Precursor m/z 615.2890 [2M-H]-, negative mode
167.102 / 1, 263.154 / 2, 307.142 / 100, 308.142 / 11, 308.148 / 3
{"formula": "C14H20N4O4", "fragments": "307.142 C14H19N4O4-", "instrument": "Bruker timsTOF Pro 2", "collision_energy": "20 eV", "ccs": "247.4"}
